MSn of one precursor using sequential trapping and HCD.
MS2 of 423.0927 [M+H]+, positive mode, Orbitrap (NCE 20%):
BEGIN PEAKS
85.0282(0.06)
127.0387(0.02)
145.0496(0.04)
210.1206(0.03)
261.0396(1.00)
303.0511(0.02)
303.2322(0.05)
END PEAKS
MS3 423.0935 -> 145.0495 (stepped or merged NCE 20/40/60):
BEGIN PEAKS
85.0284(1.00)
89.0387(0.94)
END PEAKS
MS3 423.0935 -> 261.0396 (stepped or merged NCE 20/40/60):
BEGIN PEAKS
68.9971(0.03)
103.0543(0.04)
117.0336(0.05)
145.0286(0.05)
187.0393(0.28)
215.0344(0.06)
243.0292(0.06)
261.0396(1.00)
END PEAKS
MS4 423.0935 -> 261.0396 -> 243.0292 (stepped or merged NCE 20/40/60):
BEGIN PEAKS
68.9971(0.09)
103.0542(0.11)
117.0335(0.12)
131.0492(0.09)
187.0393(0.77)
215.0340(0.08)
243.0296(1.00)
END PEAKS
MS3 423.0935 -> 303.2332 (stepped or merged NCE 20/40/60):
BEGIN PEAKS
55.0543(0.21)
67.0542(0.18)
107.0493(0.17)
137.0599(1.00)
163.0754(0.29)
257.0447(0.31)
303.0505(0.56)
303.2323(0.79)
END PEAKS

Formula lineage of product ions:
C19H19O11+ -(C13H10O7)-> C6H9O4+
C19H19O11+ -(C6H10O5)-> C13H9O6+ -(H2O)-> C13H7O5+
Formula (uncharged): C19H18O11
What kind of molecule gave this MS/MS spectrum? Organoheterocyclic compounds > Benzopyrans > 1-benzopyrans
Structural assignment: O=c1c2c(O)cc(OC3OC(CO)C(O)C(O)C3O)cc2oc2c(O)ccc(O)c12
